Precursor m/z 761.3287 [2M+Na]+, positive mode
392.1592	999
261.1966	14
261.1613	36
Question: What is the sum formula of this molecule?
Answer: C20H23N3O4
Question: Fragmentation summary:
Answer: 392.1592 C20H23N3NaO4+
Question: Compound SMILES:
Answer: COc1ccc(CNC(=O)NC(c2ccc3c(c2)OCCO3)C2CC2)cn1
Question: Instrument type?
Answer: Bruker timsTOF Pro 2
Question: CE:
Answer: 40 eV
Question: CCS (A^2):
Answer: 264.1
